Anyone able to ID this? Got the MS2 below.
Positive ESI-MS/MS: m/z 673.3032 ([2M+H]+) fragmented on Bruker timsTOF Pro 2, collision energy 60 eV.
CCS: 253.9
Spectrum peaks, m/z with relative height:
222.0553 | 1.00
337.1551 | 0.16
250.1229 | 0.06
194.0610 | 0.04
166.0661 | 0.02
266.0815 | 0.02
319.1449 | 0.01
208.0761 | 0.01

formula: C20H20N2O3
smiles: CC1(C)CN(C(=O)c2ccc3noc(-c4ccccc4)c3c2)CCO1
name: 5-(2,2-dimethylmorpholine-4-carbonyl)-3-phenyl-2,1-benzoxazole
